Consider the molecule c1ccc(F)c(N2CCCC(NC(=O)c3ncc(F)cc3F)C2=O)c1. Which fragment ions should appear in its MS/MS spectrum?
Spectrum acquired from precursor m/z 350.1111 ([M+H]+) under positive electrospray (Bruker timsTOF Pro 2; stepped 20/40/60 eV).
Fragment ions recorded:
**above 30% of base peak** 164.088 350.112 [C17H15F3N3O2+] 332.101 [C17H13F3N3O+]
**5-30%** 122.041 [C7H5FN+] 124.056 114.016 192.082 [C11H11FNO+]
Ion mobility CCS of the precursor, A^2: 174.9
